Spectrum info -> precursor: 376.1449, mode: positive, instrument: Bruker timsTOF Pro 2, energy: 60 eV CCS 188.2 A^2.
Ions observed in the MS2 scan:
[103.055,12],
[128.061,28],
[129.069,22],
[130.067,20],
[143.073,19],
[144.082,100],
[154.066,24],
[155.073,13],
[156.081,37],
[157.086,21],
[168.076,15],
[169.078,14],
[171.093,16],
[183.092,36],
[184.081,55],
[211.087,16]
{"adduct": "[M+H]+", "neutral_mass": "375.1365", "fragments": "211.087 C13H11N2O+, 184.081 C9H14NOS+, 183.092 C12H11N2+, 169.078 C11H9N2+, 130.067 C9H8N+, 103.055 C8H7+", "formula": "C17H21N5O3S", "rdbe": "10", "groups": "amide; sulfonamide; benzene ring", "smiles": "Cc1c(C(=O)NC2CC2)nnn1-c1cccc2c1CCN(S(C)(=O)=O)C2"}
